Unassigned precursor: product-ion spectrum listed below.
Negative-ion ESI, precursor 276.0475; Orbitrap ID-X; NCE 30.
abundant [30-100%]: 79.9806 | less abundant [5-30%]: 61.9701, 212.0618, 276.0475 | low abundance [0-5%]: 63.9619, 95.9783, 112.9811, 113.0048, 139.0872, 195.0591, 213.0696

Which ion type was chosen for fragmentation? [M-H]-. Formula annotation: C9H15N3O3S2. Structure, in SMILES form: NS(=O)(=O)c1cnc(NC2CCCC(O)C2)s1.
